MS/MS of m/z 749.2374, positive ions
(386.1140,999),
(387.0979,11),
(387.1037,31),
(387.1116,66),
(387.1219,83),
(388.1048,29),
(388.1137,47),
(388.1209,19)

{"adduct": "[2M+Na]+", "formula": "C17H21N3O4S", "instrument": "Bruker timsTOF Pro 2", "collision_energy": "60 eV", "ccs": "262.4"}
